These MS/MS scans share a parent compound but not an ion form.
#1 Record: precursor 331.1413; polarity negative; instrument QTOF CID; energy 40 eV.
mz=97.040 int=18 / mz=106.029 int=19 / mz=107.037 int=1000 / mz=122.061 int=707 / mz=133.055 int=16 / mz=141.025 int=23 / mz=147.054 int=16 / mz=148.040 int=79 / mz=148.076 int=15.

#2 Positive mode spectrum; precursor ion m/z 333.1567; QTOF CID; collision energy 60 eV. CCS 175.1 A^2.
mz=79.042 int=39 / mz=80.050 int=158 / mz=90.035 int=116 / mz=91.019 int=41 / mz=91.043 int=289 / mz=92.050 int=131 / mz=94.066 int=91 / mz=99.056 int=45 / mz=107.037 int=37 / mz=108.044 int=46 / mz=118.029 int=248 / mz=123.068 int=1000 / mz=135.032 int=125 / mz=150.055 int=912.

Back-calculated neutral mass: 332.1486 from 331.1413 as [M-H]-, 332.1494 from 333.1567 as [M+H]+.
FORMULA	C16H20N4O4
FRAGMENTS	from the [M+H]+ precursor, 150.055 C8H8NO2+; 118.029 C7H4NO+; 92.050 C6H6N+; 91.043 C6H5N+; 80.050 C5H6N+
SMILES	COc1cc(CC(=O)NC2COCC2Oc2cnn(C)c2)ccn1
